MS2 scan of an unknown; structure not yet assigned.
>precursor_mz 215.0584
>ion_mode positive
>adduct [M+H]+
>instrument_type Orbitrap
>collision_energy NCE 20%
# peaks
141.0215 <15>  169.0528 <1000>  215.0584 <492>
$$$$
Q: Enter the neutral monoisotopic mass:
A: 214.0509
Q: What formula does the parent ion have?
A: C9H12ClN2O2+
Q: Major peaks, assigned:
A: 169.0528 C8H10ClN2+
Q: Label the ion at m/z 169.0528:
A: C8H10ClN2+
Q: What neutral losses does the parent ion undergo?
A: CH2O2 (formic acid (or H2O + CO)) to 169.0528
Q: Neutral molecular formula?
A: C9H11ClN2O2
Q: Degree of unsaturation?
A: 5
Q: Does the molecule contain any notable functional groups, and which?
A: carboxylic acid; pyrazole; aryl chloride
Q: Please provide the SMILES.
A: CC(C(=O)O)n1cc(Cl)c(C2CC2)n1
Q: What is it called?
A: 2-(4-chloro-3-cyclopropyl-1H-pyrazol-1-yl)propanoic acid
